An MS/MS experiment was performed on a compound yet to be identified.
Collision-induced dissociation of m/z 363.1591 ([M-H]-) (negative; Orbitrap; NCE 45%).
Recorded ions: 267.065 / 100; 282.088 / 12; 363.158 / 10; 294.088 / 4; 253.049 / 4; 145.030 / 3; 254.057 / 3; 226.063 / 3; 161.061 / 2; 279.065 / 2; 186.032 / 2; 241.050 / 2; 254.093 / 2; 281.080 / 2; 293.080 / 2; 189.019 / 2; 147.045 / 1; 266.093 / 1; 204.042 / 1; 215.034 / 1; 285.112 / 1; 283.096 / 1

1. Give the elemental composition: C23H24O4
2. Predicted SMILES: CC12CCC3C1C(c1c(cc(O)c(C(=O)c4ccccc4)c1O)O2)C3(C)C
3. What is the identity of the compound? Clusiacyclol A
